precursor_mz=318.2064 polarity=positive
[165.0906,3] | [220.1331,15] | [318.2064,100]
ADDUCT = [M+H]+
CANDIDATE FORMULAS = C19H27NO3 (+0.1 ppm), C12H27N7OS (-2.1 ppm), C14H28ClN5O (+2.8 ppm), C16H28FNO4 (-3.5 ppm), C12H24FN7O2 (+5.0 ppm); 9 CHNOPSFCl formulas within 5 ppm
FORMULA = C19H27NO3
FRAGMENTS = 220.1331 C13H18NO2+, 165.0906 C10H13O2+
RDBE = 7
SMILES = CCCCC1CN2CCc3cc(OC)c(OC)cc3C2CC1=O
INSTRUMENT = Orbitrap ID-X
COLLISION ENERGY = NCE 20
